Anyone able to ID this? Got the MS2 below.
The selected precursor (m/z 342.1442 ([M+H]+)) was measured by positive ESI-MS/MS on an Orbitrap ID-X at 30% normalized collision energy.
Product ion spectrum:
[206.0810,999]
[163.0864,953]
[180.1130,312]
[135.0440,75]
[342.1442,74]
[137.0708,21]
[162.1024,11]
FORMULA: C18H19N3O4
GROUPS: amide, benzene ring
SMILES: O=C(Cc1ccc2c(c1)OCO2)NCCn1nc2c(cc1=O)CCC2
